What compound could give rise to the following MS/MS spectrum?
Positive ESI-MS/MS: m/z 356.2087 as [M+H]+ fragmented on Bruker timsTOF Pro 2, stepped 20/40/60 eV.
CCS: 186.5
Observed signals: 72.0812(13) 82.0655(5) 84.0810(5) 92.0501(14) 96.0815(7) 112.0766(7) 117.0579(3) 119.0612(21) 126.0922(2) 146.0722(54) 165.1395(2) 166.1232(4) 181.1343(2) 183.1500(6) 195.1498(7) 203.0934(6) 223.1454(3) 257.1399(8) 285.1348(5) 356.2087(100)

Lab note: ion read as [M+H]+, so M = 356.2087 - 1.0073 = 355.2014 Da.
At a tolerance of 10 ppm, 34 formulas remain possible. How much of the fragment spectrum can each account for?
C19H25N5O2 +1.7 ppm, 100%
C17H30N3O3P -3.0 ppm, 93%
C14H26ClN9 +4.1 ppm, 90%
C17H24F3N5 +8.6 ppm, 93%
Unlike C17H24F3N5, C19H25N5O2 can explain m/z 112.0766, namely as C6H10NO+.
In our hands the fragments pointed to C19H25N5O2: +1.7 ppm, RDBE 10.
MS2 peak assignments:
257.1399 C14H17N4O+, loss of C5H9NO
146.0722 C8H8N3+, loss of C11H18N2O2
119.0612 C7H7N2+, loss of C12H19N3O2
112.0766 C6H10NO+, loss of C13H16N4O
96.0815 C6H10N+, loss of C13H16N4O2
92.0501 C6H6N+, loss of C13H20N4O2
72.0812 C4H10N+, loss of C15H16N4O2
Compound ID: 2-[4-(1H-pyrrol-1-yl)-1H-pyrazol-1-yl]-1-[4-(pyrrolidine-1-carbonyl)piperidin-1-yl]ethan-1-one; molecular formula C19H25N5O2; SMILES O=C(Cn1cc(-n2cccc2)cn1)N1CCC(C(=O)N2CCCC2)CC1
